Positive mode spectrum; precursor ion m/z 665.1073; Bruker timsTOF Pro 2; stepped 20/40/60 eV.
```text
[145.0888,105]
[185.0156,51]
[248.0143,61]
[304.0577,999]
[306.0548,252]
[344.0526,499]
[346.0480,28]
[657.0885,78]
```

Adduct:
[2M+Na]+
Formula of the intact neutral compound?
C13H17ClFNO3S
Determine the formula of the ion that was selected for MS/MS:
C26H34Cl2F2N2NaO6S2+
Annotate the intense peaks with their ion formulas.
248.0143 C9H11ClNO3S+
Assigned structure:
CC(C)(O)CN(C1CC1)S(=O)(=O)c1cccc(Cl)c1F
